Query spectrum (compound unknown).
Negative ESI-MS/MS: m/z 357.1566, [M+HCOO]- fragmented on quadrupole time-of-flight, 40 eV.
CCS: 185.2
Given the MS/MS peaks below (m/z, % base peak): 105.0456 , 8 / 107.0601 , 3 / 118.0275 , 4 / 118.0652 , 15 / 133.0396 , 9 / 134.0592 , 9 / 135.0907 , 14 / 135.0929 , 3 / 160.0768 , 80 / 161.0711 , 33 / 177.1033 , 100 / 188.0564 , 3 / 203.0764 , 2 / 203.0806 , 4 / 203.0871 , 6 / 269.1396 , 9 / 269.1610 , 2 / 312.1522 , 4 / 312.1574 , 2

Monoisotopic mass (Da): 312.1586. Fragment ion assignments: 269.1396 C15H17N4O-; 177.1033 C10H13N2O-; 161.0711 C9H9N2O-; 160.0768 C10H10NO-; 135.0929 C8H11N2-; 133.0396 C7H5N2O-; 118.0652 C8H8N-; 105.0456 C6H5N2-. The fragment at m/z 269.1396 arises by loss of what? C3H4O3. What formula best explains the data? C17H20N4O2. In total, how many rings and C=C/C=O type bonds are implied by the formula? 10. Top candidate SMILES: c1ccncc1CNC(=O)NC(C)c1cccc(NC(C)=O)c1.
